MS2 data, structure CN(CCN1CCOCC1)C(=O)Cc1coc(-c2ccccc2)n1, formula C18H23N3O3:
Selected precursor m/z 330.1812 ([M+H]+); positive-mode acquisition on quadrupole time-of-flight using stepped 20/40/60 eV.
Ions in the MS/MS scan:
30-100%: 243.114 | 5-30%: 103.055 / 105.034 / 112.076 / 140.071 / 186.056 / 330.182 | 0-5%: 77.039 / 114.092 / 122.060 / 130.066 / 145.134 / 158.061
